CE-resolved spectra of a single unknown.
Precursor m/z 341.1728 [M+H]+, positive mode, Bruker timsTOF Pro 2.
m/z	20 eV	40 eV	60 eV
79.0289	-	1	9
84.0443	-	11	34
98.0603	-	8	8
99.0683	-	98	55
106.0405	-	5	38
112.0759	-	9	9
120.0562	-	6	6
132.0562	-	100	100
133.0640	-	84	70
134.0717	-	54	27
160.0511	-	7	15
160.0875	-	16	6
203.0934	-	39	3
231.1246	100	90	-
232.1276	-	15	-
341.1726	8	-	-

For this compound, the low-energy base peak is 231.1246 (C12H15N4O+) and the high-energy base peak is 132.0562 (C7H6N3+).
Question: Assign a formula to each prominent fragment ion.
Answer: 231.1246 C12H15N4O+; 203.0934 C10H11N4O+; 160.0875 C9H10N3+; 160.0511 C8H6N3O+; 134.0717 C7H8N3+; 132.0562 C7H6N3+; 106.0405 C5H4N3+; 84.0443 C4H6NO+
Question: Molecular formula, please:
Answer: C17H20N6O2
Question: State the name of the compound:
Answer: (2R,3S)-3-(3-cyclopropyl-1,2,4-oxadiazol-5-yl)-4-({imidazo[1,2-a]pyrimidin-2-yl}methyl)-2-methylmorpholine
Question: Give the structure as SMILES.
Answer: CC1OCCN(Cc2cn3cccnc3n2)C1c1nc(C2CC2)no1
